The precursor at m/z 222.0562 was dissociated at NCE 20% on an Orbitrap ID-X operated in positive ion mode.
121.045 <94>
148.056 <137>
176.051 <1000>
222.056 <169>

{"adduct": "[M+H]+", "formula": "C11H8FNO3", "smiles": "c1(CC(=O)O)coc(-c2ccc(F)cc2)n1"}
